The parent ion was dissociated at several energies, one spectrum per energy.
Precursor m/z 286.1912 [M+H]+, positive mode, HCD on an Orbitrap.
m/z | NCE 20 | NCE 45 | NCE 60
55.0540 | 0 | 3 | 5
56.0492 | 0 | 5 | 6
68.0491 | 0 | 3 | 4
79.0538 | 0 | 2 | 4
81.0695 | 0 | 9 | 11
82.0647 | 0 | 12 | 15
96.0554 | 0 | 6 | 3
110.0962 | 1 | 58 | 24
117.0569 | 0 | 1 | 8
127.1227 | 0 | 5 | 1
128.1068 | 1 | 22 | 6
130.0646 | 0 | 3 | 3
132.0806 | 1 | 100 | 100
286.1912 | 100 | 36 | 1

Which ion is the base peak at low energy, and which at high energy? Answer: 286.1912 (C17H24N3O+) and 132.0806 (C9H10N+), respectively.
Fragments: 132.0806 C9H10N+; 110.0962 C7H12N+; 82.0647 C5H8N+; 81.0695 C6H9+
Formula: C17H23N3O
Smiles: O=C(NC1CN2CCC1CC2)C1CCNc2ccccc21
